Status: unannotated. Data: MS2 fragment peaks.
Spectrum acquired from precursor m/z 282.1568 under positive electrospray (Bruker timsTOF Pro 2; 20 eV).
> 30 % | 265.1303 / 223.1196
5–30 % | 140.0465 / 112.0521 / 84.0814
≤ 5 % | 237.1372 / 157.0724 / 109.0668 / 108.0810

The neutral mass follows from [M+H]+ as 282.1568 - 1.0073 = 281.1495 Da.
Within 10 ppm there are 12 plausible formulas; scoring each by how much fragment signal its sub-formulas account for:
C9H20FN5O4 -1.5 ppm, 97%
C12H19N5O3 +2.6 ppm, 99%
C10H24N3O4P -3.3 ppm, 98%
C10H21F2N5S +3.4 ppm, 94%
The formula C12H19N5O3 best accounts for the observed fragments, at +2.6 ppm and RDBE 6.
Consistent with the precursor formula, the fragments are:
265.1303 C12H17N4O3+, loss of ammonia (H3N)
223.1196 C10H15N4O2+, loss of C2H5NO
140.0465 C5H6N3O2+, loss of C7H14N2O
112.0521 C4H6N3O+, loss of C8H14N2O2
108.0810 C7H10N+, loss of C5H10N4O3
84.0814 C5H10N+, loss of C7H10N4O3; tetrahydropyridinium (piperidine type)
Interpreted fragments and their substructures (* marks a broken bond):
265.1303 *C(=O)CC1CCCCN1C(=O)Cn1ncn(C)c1=O
223.1196 *C1CCCCN1C(=O)Cn1ncn(C)c1=O
140.0465 *C(=O)Cn1ncn(C)c1=O
112.0521 *Cn1ncn(C)c1=O
Record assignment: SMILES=Cn1cnn(CC(=O)N2CCCCC2CC(N)=O)c1=O; formula=C12H19N5O3
